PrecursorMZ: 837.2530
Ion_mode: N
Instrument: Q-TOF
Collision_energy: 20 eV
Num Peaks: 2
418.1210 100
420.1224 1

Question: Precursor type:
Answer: [2M-H]-
Question: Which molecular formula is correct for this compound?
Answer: C23H21N3O3S
Question: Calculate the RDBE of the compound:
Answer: 15
